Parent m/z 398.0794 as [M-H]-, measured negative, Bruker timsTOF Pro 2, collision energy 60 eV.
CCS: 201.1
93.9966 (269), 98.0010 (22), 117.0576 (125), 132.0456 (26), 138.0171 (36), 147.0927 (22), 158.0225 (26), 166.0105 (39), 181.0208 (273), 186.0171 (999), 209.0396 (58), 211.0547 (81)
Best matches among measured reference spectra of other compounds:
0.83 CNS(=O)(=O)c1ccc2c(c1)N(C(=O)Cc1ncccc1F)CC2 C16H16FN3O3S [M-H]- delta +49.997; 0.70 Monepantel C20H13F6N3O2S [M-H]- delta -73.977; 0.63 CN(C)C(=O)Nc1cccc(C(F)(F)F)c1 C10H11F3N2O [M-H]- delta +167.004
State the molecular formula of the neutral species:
C17H16F3N3O3S
Precursor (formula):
C17H15F3N3O3S-
Main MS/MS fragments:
211.0547 C9H11N2O2S-; 186.0171 C8H3F3NO-; 93.9966 CH4NO2S-
What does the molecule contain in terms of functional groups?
amide; sulfonamide; benzene ring; pyridine; trifluoromethyl
Tentative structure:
CNS(=O)(=O)c1ccc2c(c1)N(C(=O)Cc1cccc(C(F)(F)F)n1)CC2
